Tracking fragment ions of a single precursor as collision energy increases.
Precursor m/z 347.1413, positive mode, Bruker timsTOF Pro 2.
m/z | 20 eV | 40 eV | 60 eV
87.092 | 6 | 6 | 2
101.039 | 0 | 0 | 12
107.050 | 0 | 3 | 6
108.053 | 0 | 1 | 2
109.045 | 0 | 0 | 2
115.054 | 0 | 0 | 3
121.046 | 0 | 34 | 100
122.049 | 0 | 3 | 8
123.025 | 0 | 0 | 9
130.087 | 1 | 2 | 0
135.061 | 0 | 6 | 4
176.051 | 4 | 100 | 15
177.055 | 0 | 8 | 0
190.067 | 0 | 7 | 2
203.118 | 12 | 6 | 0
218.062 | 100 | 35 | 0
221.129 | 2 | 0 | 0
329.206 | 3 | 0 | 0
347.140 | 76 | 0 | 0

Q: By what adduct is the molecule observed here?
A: [M+H]+
Q: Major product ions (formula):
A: 218.062 C12H9FNO2+, 176.051 C10H7FNO+
Q: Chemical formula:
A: C18H19FN2O4
Q: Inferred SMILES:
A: O=C(O)C1CCN(C(=O)CCc2ncc(-c3ccc(F)cc3)o2)CC1
